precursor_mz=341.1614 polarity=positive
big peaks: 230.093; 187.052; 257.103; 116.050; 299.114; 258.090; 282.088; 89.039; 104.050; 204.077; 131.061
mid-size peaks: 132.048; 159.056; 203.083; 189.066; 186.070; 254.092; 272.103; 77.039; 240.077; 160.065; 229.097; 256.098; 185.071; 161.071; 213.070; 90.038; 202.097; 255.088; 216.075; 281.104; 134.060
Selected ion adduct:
[M+H]+
Neutral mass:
340.1535
What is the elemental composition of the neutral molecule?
C18H20N4O3
Which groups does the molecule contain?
amide; pyridine
Any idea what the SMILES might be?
c1(C)onc(C)c1NC(=O)c1cc(C2CC2)nc2onc(C(C)C)c12
Instrument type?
Bruker timsTOF Pro 2
Collision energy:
stepped 20/40/60 eV
Collision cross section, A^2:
178.9
